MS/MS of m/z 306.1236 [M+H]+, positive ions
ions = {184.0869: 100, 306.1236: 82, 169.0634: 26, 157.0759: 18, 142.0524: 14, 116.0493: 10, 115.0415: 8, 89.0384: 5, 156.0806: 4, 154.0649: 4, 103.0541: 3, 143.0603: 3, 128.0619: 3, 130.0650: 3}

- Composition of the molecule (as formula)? C18H15N3O2
- double_bond_equivalents: 13
- Translate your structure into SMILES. Cc1cc2n(n1)C(c1ccc3c(c1)OCO3)Nc1ccccc1-2
- Which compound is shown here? 5-Benzo[1,3]dioxol-5-yl-2-methyl-5,6-dihydro-pyrazolo[1,5-c]quinazoline
- Which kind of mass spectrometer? Orbitrap ID-X, MSn scans merged into one pseudo-MS2
- Which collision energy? NCE 20/40/45/60 merged
